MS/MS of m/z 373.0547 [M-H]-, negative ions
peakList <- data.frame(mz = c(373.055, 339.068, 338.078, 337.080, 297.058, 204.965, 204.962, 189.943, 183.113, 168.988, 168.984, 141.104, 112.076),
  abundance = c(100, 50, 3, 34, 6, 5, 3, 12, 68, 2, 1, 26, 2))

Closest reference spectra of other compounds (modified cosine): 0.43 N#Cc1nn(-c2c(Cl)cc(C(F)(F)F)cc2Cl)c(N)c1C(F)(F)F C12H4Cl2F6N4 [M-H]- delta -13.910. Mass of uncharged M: 374.0623. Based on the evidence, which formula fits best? C16H20Cl2N2O2S. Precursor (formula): C16H19Cl2N2O2S-. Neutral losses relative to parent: ClH (hydrogen chloride) to 337.080. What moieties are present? amide; thioether; benzene ring; piperidine; aryl chloride. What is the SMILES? CC(=O)N1CCC(NC(=O)CSCc2ccc(Cl)cc2Cl)CC1. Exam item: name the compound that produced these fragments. N-(1-acetylpiperidin-4-yl)-2-{[(2,4-dichlorophenyl)methyl]sulfanyl}acetamide. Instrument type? Bruker timsTOF Pro 2. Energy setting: 20 eV. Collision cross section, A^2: 190.0.
